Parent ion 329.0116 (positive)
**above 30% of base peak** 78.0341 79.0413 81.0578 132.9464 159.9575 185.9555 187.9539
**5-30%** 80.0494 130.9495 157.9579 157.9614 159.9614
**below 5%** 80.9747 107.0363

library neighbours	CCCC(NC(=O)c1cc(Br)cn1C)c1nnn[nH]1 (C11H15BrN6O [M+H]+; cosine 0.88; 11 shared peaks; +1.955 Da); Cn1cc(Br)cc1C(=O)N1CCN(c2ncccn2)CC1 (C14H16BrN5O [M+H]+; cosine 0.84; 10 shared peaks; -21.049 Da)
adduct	[M+H]+
neutral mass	328.0034
formula	C10H12BrF3N2O2
smiles	Brc1cc(C(=O)NCCC(O)C(F)(F)F)n(C)c1
instrument	Bruker timsTOF Pro 2
collision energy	60 eV
ccs	159.8
